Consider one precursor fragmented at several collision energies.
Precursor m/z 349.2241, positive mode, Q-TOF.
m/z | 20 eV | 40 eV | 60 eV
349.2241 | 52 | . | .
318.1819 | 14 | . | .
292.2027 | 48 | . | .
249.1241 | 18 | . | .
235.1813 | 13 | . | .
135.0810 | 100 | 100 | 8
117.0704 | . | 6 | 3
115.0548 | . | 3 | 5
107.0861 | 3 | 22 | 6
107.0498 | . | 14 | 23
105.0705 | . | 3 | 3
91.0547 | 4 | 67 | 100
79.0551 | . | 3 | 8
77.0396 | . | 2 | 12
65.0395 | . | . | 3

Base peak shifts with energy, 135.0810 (C9H11O+) first, then 91.0547 (C7H7+) at the top of the ramp.
{"adduct": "[M+H]+", "fragments": "318.1819 C17H24N3O3+; 292.2027 C16H26N3O2+; 235.1813 C14H23N2O+; 135.0810 C9H11O+; 107.0861 C8H11+; 107.0498 C7H7O+; 91.0547 C7H7+; 77.0396 C6H5+", "formula": "C18H28N4O3", "name": "1-(2-{4-[(2-ethoxyphenyl)methyl]-2-methylpiperazin-1-yl}-2-oxoethyl)-3-methylurea", "smiles": "CCOc1ccccc1CN1CCN(C(=O)CNC(=O)NC)C(C)C1"}
